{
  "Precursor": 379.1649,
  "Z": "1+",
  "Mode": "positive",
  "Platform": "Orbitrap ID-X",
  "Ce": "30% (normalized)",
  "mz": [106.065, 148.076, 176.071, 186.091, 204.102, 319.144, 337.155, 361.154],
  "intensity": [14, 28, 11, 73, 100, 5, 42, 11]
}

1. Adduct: [M+H]+
2. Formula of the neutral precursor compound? C22H22N2O4
3. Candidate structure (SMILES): CC(=O)Nc1ccc(CC(=O)N2CCCC3(C2)OC(=O)c2ccccc23)cc1
